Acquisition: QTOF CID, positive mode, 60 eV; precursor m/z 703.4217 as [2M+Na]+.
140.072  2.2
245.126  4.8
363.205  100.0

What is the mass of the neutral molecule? 340.2151
Formula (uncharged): C21H28N2O2
Product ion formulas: 363.205 C21H28N2NaO2+, 245.126 C12H18N2NaO2+
In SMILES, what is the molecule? Cc1ccccc1C1CC(N(C(=O)CCN2CCCC2=O)C2CC2)C1
Name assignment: N-cyclopropyl-N-[3-(2-methylphenyl)cyclobutyl]-3-(2-oxopyrrolidin-1-yl)propanamide
